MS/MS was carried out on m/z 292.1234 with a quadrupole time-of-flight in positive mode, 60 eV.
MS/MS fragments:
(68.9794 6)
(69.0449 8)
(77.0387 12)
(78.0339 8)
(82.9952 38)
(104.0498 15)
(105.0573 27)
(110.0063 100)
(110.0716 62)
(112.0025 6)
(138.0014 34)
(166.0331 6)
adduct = [M+H]+
neutral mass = 291.1154
precursor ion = C13H18N5OS+
formula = C13H17N5OS
rdbe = 8
groups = amide; thioether; pyridine
smiles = CCSc1ccc(C(=O)NCCc2nncn2C)cn1
